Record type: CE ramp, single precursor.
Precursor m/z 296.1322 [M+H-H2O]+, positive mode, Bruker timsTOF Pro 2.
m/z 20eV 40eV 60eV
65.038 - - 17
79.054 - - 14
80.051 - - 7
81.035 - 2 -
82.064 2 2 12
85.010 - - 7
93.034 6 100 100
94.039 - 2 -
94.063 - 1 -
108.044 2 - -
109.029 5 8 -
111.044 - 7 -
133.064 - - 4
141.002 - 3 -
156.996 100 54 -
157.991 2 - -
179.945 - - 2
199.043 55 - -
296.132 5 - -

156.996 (C6H5O3S+) rules the low-energy spectrum, and 93.034 (C6H5O+) rules the high-energy one.
1. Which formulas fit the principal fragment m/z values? 199.043 C9H11O3S+, 156.996 C6H5O3S+, 93.034 C6H5O+, 82.064 C5H8N+, 79.054 C6H7+, 65.038 C5H5+
2. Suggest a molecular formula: C15H23NO4S
3. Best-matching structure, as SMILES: CC(C)Oc1ccc(S(=O)(=O)N(C)CC2(CO)CC2)cc1
